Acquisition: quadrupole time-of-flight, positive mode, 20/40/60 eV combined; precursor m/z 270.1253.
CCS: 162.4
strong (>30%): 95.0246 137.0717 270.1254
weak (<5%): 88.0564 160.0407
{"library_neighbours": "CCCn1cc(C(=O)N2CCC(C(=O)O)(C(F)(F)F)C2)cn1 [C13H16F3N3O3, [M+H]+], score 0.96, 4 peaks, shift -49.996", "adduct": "[M+H]+", "formula": "C12H16FN3O3", "groups": "carboxylic acid, amide, pyrrolidine, pyrazole", "smiles": "O=C(c1cnn(CCC)c1)N1CCC(F)(C(=O)O)C1", "name": "3-fluoro-1-(1-propyl-1H-pyrazole-4-carbonyl)pyrrolidine-3-carboxylic acid"}
